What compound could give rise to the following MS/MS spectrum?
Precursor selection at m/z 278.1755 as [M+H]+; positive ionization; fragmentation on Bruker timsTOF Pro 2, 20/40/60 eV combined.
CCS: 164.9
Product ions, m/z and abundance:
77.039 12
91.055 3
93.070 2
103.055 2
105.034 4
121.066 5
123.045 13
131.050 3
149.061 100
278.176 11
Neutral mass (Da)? 277.1678
Annotated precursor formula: C16H24NO3+
What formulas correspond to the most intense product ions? 149.061 C9H9O2+, 123.045 C7H7O2+, 121.066 C8H9O+, 105.034 C7H5O+, 77.039 C6H5+
m/z 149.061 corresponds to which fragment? C9H9O2+
Which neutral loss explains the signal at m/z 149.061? C7H15NO
Anything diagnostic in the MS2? 91.055 = benzyl/tropylium, 77.039 = phenyl
Q: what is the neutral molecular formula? C16H23NO3
RDBE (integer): 6
What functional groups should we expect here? tertiary amine; benzene ring; piperidine
Output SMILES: CCOC1CCCN(Cc2ccc3c(c2)OCCO3)C1
